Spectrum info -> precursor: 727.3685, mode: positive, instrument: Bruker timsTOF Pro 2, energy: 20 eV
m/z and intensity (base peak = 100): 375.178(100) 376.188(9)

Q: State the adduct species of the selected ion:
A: [2M+Na]+
Q: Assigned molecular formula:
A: C20H24N4O2
